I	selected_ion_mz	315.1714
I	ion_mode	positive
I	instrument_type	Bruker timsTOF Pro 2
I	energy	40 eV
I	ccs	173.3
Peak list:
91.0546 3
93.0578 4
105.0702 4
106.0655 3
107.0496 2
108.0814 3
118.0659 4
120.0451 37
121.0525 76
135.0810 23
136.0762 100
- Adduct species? [M+H]+
- Formula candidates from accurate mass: C18H22N2O3 (+3.4 ppm), C13H28FO5P (-5.5 ppm), C13H23ClN6O (+6.2 ppm), C15H26N2O3S (-7.3 ppm); 36 CHNOPSFCl formulas within 10 ppm
- Deduce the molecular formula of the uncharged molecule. C18H22N2O3
- Determine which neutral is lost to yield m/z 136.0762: C10H13NO2
- Functional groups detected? amide, methoxy, aniline nitrogen, benzene ring
- Can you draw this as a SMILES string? COc1ccc(CCNC(=O)CNc2ccccc2OC)cc1
